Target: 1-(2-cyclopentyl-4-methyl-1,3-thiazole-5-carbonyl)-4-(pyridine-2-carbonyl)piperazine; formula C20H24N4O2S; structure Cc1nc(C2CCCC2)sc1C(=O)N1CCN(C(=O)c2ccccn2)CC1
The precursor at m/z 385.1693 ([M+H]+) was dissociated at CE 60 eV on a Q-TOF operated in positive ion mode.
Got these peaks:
Product m/z	rel. int.	label
70.9959	18
78.0348	6	C5H4N+
96.0816	3
98.0063	26	C4H4NS+
113.0423	2
122.0969	6
126.0009	3	C5H4NOS+
166.0692	100	C9H12NS+
194.0638	22	C10H12NOS+
